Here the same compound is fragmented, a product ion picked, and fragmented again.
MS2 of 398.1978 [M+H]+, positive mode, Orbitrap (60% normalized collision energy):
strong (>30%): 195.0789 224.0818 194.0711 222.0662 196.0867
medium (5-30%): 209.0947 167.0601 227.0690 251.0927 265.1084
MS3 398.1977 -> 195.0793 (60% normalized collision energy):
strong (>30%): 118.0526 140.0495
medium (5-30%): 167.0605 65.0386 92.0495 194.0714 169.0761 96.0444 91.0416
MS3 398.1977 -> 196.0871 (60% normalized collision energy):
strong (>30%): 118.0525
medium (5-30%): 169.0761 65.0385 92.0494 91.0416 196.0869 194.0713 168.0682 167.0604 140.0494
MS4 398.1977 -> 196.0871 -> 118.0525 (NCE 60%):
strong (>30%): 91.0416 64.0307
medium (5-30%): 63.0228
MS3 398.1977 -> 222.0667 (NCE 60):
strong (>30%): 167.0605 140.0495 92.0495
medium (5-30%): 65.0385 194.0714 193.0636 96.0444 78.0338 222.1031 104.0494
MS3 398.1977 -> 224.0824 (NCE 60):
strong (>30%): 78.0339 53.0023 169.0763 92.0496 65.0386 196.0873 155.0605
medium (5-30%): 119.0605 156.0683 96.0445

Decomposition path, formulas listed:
C24H24N5O+ -(C12H14N2O)-> C12H10N3+ -(C5H4N)-> C7H6N2+
C24H24N5O+ -(C11H16N2)-> C13H8N3O+
C24H24N5O+ -(C11H14N2)-> C13H10N3O+
- Molecular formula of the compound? C24H23N5O
- Structure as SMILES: Cc1ccccc1N1CCN(C(=O)c2ccc(-n3cnc4ccccc43)nc2)CC1
- Identified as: 1-{5-[4-(2-methylphenyl)piperazine-1-carbonyl]pyridin-2-yl}-1H-1,3-benzodiazole
